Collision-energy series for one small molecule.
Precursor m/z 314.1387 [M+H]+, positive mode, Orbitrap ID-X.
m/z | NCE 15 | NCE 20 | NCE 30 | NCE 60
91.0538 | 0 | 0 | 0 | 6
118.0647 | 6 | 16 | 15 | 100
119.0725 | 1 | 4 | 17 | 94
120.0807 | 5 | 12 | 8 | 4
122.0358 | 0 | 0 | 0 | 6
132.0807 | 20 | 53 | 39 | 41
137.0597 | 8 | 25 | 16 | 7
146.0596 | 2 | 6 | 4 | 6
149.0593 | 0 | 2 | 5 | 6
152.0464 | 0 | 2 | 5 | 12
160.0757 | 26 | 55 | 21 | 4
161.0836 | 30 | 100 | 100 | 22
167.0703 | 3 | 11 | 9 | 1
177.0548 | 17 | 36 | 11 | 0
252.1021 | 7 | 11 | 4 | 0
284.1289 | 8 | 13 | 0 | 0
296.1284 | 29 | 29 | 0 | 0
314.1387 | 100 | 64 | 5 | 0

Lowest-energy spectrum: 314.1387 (C18H20NO4+) on top. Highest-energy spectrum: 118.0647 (C8H8N+) on top.
1. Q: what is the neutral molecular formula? C18H19NO4
2. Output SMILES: c1cc(CO)cc(OC)c1OCC(=O)N1CCc2ccccc21
